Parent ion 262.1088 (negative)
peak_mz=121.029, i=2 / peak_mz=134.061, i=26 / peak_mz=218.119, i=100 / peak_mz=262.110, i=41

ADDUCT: [M-H]-
NEUTRAL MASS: 263.1158
FORMULA: C14H17NO4
FRAGMENTS: 218.119 C13H16NO2-, 134.061 C8H8NO-
SMILES: CN(CC1CCOC1)C(=O)c1cccc(C(=O)O)c1
INSTRUMENT: Bruker timsTOF Pro 2
COLLISION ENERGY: 20 eV
CCS: 167.0
